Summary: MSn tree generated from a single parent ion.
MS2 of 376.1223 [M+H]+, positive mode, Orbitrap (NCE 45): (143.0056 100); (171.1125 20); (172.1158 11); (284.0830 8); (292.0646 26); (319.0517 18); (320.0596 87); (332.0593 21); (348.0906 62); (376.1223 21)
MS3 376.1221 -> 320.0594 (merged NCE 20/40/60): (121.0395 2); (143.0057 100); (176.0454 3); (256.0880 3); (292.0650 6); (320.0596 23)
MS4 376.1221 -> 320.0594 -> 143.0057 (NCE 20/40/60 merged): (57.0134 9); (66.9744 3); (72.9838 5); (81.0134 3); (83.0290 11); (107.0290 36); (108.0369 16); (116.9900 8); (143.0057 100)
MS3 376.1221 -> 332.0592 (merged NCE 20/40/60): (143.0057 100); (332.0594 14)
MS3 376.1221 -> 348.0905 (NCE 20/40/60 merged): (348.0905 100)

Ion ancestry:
C19H20ClFN3O2+ -(C4H8)-> C15H12ClFN3O2+ -(C8H7N3O2)-> C7H5ClF+
C19H20ClFN3O2+ -(C3H8)-> C16H12ClFN3O2+
C19H20ClFN3O2+ -(C2H4)-> C17H16ClFN3O2+
Which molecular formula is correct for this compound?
C19H19ClFN3O2
Assigned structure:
CCOc1cc2ncnc(NCc3c(F)cccc3Cl)c2cc1OCC
